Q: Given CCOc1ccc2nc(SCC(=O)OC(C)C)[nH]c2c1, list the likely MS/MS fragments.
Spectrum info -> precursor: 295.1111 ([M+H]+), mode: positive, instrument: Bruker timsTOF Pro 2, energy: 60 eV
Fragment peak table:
```
194.0521 : 2% = C9H10N2OS+
179.0283 : 4% = C8H7N2OS+
166.0204 : 100% = C7H6N2OS+
165.0126 : 51% = C7H5N2OS+
138.0017 : 41%
137.0176 : 33% = C6H5N2S+
135.0559 : 14% = C7H7N2O+
134.0480 : 13% = C7H6N2O+
133.0405 : 4% = C7H5N2O+
110.0069 : 2%
108.0451 : 3%
80.0498 : 8%
```
